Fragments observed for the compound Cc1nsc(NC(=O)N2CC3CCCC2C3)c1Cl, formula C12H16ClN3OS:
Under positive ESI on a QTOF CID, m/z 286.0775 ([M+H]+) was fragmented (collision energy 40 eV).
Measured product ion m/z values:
DOMINANT [above 30% of base peak]: 95.086 [C7H11+] 138.092 [C8H12NO+] | INTERMEDIATE [5-30%]: 67.055 [C5H7+] 81.071 [C6H9+] 93.071 [C7H9+] 110.097 [C7H12N+] 112.113 [C7H14N+] 174.973 [C5H4ClN2OS+] | MINOR [below 5%]: 77.039 [C6H5+] 91.055 [C7H7+] 94.068 95.050 [C6H7O+] 109.066 [C7H9O+] 120.081 [C8H10N+] 148.994 [C4H6ClN2S+] 286.078 [C12H17ClN3OS+]
